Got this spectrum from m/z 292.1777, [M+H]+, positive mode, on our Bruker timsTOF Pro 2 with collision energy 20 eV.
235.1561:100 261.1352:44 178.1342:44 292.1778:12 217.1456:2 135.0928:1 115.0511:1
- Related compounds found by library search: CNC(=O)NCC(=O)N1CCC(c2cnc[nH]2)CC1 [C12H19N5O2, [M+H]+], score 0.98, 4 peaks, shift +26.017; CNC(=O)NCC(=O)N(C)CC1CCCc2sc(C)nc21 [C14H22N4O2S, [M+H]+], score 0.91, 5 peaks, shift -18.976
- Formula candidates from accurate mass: C14H21N5O2 (+3.1 ppm), C14H29NOS2 (+4.7 ppm), C9H22ClN9 (+6.0 ppm), C9H21F4N5O (+7.6 ppm), C13H25NO6 (+7.7 ppm); 10 CHNOPSFCl formulas within 10 ppm
- What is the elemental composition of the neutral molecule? C14H21N5O2
- Observed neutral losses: CH5N (methylamine) to 261.1352
- RDBE: 7
- Notes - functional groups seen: amide; tertiary amine; urea; pyridine; piperazine
- Molecular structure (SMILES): CNC(=O)NCC(=O)N1CCN(Cc2ccccn2)CC1
- What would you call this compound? 3-methyl-1-(2-oxo-2-{4-[(pyridin-2-yl)methyl]piperazin-1-yl}ethyl)urea
